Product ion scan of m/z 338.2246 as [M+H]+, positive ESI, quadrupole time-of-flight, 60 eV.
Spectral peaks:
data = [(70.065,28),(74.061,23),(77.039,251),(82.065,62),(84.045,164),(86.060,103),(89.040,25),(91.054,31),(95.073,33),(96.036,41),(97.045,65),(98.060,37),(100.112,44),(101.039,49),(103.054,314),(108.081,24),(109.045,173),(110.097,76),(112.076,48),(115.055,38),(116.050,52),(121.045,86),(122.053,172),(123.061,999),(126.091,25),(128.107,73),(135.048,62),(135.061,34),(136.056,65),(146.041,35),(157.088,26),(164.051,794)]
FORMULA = C18H28FN3O2
SMILES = CCC1CN(C(=O)NCc2ccc(F)c(CN(C)C)c2)CC(C)O1
